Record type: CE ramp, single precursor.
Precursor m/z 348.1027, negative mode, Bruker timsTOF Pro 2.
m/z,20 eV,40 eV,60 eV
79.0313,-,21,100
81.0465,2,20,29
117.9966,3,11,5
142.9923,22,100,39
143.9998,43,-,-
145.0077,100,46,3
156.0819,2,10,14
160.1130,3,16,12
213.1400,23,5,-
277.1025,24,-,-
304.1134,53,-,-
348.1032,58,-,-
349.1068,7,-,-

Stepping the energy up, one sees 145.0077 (C4H5N2O2S-) lose its lead to 79.0313 (C4H3N2-).
Precursor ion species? [M-H]-
What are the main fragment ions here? 304.1134 C15H18N3O2S-; 160.1130 C11H14N-; 145.0077 C4H5N2O2S-; 143.9998 C4H4N2O2S-; 142.9923 C4H3N2O2S-; 117.9966 C3H4NO2S-; 81.0465 C4H5N2-; 79.0313 C4H3N2-
Q: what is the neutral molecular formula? C16H19N3O4S
Structure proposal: Cc1cc(C)c2c(c1)N(S(=O)(=O)c1cnn(CC(=O)O)c1)CCC2
